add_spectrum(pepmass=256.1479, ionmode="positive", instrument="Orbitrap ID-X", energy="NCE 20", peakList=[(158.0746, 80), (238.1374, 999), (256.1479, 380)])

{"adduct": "[M+H]+", "formula": "C12H21N3OS", "fragments": "238.1374 C12H20N3S+, 158.0746 C6H12N3S+", "neutral_losses": "H2O (water) to 238.1374", "rdbe": "4", "smiles": "C1CCC(O)(CNc2nc(C(C)(C)C)ns2)C1"}
